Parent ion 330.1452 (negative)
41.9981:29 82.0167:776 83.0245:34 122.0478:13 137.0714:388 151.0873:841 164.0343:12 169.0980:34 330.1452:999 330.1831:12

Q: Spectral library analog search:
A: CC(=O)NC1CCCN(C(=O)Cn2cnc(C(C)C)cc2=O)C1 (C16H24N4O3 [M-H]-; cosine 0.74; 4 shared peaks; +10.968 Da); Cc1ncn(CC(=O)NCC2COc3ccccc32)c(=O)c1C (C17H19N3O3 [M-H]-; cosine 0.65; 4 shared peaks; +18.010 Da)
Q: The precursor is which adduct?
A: [M-H]-
Q: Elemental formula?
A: C17H21N3O4
Q: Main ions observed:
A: 151.0873 C8H11N2O-; 137.0714 C7H9N2O-
Q: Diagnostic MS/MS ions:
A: 41.9981 = cyanate
Q: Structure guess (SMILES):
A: C(=O)(Cn1cnc(C(C)C)cc1=O)Nc1cc(OC)cc(OC)c1
Q: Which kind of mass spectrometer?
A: Orbitrap ID-X
Q: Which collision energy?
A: NCE 20/30/45/60 merged
